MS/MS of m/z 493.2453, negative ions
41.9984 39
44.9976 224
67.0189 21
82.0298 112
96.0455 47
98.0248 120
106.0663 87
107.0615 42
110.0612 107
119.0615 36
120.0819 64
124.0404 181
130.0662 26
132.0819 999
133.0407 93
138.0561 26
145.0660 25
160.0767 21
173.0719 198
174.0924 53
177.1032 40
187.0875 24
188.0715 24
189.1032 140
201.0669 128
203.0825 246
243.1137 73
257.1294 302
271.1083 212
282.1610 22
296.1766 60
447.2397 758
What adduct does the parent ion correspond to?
[M+HCOO]-
Monoisotopic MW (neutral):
448.2474
Formula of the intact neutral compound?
C26H32N4O3
Common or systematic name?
2-METHYL-N-(3-{4-[4-(3-METHYLPHENYL)PIPERAZINE-1-CARBONYL]-2-OXOPYRROLIDIN-1-YL}PHENYL)PROPANAMIDE
Report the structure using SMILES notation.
Cc1cccc(N2CCN(C(=O)C3CC(=O)N(c4cccc(NC(=O)C(C)C)c4)C3)CC2)c1
Instrument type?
Orbitrap ID-X, MSn scans merged into one pseudo-MS2
Energy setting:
merged NCE 15/20/40/60
